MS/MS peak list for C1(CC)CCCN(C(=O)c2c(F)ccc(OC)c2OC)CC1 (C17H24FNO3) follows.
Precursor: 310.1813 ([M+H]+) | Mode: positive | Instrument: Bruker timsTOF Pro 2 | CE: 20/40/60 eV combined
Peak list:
{"peakList": [[183.0466, 100], [310.1823, 49], [140.0273, 26], [139.0196, 24], [168.0225, 17], [138.0118, 4]]}
CCS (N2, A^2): 169.6
